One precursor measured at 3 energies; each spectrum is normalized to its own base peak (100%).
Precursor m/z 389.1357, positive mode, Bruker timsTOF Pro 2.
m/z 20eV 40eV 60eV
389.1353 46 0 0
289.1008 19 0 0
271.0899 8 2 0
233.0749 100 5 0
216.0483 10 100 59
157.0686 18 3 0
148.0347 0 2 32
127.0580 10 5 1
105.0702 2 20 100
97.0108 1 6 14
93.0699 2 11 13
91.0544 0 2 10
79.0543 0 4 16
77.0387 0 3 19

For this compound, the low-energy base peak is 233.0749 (C12H13N2OS+) and the high-energy base peak is 105.0702 (C8H9+).
Q: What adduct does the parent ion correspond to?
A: [M+H]+
Q: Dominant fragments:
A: 289.1008 C15H17N2O2S+; 233.0749 C12H13N2OS+; 216.0483 C12H10NOS+; 157.0686 C8H13OS+; 105.0702 C8H9+; 97.0108 C5H5S+; 93.0699 C7H9+; 91.0544 C7H7+
Q: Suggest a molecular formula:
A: C20H24N2O2S2
Q: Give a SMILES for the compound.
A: Cc1ccc(Cc2nc(C(=O)NC3CCOC4(CCSC4)C3)cs2)cc1
Q: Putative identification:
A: 2-[(4-methylphenyl)methyl]-N-{6-oxa-2-thiaspiro[4.5]decan-9-yl}-1,3-thiazole-4-carboxamide
